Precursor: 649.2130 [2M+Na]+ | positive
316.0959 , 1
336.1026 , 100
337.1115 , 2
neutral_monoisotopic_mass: 313.1126
What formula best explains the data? C15H17F2NO4
Which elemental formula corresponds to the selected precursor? C30H34F4N2NaO8+
Which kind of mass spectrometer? Bruker timsTOF Pro 2
Energy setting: stepped 20/40/60 eV
CCS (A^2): 226.2
